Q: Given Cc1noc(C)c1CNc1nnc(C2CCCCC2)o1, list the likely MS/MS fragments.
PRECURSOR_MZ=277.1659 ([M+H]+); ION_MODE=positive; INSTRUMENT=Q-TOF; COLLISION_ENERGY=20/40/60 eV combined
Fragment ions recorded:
68.0500 7 [C4H6N+]
83.0860 2 [C6H11+]
110.0605 95 [C6H8NO+]
151.0871 10 [C8H11N2O+]
168.1139 100 [C8H14N3O+]
180.1135 2 [C9H14N3O+]
277.1668 17 [C14H21N4O2+]
CCS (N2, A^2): 170.2
